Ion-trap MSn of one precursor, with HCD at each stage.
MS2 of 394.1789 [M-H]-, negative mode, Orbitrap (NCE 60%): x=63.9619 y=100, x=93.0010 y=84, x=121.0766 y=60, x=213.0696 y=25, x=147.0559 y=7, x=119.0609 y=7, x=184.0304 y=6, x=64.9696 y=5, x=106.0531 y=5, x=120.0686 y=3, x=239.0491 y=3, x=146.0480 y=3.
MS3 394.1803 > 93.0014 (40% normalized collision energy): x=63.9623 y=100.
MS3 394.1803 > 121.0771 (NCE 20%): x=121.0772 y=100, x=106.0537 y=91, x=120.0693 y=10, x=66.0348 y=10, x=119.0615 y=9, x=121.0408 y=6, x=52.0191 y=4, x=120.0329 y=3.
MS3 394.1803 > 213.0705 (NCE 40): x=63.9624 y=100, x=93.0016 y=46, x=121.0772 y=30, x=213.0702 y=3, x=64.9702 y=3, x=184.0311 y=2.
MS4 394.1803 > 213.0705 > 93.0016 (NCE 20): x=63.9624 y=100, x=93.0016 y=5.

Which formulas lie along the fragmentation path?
C19H28N3O4S- -(C17H23N3O2)-> C2H5O2S-
C19H28N3O4S- -(C12H19NO4S)-> C7H9N2-
C19H28N3O4S- -(C10H15NO2)-> C9H13N2O2S- -(C7H8N2)-> C2H5O2S-
- What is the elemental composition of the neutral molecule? C19H29N3O4S
- Annotated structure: O=S(=O)(CC)Nc1ccc(NC(=O)NC2C(C)C(OC)C23CCC3)cc1C
